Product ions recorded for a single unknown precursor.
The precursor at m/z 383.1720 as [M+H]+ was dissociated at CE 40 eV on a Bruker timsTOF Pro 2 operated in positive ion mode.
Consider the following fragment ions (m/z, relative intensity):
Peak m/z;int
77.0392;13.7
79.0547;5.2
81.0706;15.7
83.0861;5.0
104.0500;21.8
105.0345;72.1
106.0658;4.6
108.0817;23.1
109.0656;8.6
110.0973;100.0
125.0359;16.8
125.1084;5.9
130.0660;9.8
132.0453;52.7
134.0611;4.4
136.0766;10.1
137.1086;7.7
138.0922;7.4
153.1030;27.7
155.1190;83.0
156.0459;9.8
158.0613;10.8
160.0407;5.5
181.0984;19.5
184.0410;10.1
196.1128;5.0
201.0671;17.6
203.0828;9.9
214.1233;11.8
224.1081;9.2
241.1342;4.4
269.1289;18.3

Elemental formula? C20H22N4O4. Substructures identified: imide, urea, benzene ring, piperazine. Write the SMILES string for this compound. Cc1noc(-c2ccccc2)c1NC(=O)N1CC(=O)NC(=O)C12CCCCC2.
